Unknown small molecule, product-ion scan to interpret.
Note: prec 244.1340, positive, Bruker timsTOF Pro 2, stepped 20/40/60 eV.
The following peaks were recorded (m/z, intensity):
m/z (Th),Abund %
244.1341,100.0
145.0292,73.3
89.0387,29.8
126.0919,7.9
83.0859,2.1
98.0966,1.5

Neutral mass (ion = [M+H]+): 244.1340 - 1.0073 = 243.1267 Da.
Accurate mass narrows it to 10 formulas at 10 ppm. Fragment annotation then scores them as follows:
C8H17N7S +0.4 ppm, 100%
C15H17NO2 +3.3 ppm, 100%
C8H14FN7O +9.6 ppm, 100%
Candidates C15H17NO2 and C8H17N7S share identical fragment coverage; final call C15H17NO2 (+3.3 ppm, RDBE 8).
Candidate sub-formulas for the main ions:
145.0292 C9H5O2+, loss of C6H13N
126.0919 C7H12NO+, loss of C8H6O
89.0387 C7H5+, loss of C8H13NO2
Matched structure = 1-(1-benzofuran-2-carbonyl)-4-methylpiperidine, C15H17NO2, CC1CCN(C(=O)c2cc3ccccc3o2)CC1
